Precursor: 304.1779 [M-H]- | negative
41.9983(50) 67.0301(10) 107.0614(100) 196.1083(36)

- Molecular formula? C15H23N5O2
- Diagnostic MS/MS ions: 41.9983 = cyanate
- Annotation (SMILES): CNC(=O)CN1CCC(NC(=O)Nc2ccnc(C)c2)CC1
- Instrument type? Orbitrap ID-X, MSn scans merged into one pseudo-MS2
- Which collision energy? NCE 15/20/40/60 merged
